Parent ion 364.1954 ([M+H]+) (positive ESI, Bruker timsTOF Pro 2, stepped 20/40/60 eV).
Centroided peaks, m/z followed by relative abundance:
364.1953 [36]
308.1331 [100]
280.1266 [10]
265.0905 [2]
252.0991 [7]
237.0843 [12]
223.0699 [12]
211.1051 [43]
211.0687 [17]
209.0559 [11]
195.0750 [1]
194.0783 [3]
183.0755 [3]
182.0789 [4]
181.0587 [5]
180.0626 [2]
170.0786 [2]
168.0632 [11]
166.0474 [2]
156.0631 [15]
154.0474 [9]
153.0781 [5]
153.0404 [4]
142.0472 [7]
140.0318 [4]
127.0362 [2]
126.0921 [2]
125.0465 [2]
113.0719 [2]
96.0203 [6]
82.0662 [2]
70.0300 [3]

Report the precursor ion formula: C18H24F2N5O+. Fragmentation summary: 308.1331 C14H16F2N5O+, 237.0843 C12H11F2N2O+, 211.1051 C11H13F2N2+, 211.0687 C10H9F2N2O+, 156.0631 C8H8F2N+. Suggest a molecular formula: C18H23F2N5O. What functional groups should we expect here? amide; aniline nitrogen; benzene ring; aryl fluoride. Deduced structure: CC(C)(C)n1cc(C(=O)N2CCCN(c3ccc(F)c(F)c3)CC2)nn1.
